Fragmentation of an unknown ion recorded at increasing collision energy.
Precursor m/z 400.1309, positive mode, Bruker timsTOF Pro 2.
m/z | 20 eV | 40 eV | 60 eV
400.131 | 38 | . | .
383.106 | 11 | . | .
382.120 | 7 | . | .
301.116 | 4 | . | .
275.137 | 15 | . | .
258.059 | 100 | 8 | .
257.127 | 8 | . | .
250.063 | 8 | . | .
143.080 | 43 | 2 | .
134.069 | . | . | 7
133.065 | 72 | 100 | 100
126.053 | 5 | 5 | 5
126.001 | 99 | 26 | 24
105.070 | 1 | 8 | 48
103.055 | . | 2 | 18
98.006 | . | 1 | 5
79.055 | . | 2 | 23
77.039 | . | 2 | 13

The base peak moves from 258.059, C14H12NO2S+, at the lowest energy to 133.065, C9H9O+, at the highest.
Question: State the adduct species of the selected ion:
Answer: [M+H]+
Question: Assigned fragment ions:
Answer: 383.106 C18H18F3N2O2S+, 258.059 C14H12NO2S+, 143.080 C4H10F3N2+, 133.065 C9H9O+, 126.001 C5H4NOS+, 105.070 C8H9+, 103.055 C8H7+
Question: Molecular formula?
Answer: C18H20F3N3O2S
Question: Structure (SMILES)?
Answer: CCc1ccc(C(=O)Nc2sccc2C(=O)NC(CCN)C(F)(F)F)cc1
Question: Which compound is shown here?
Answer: N-(4-amino-1,1,1-trifluorobutan-2-yl)-2-(4-ethylbenzamido)thiophene-3-carboxamide
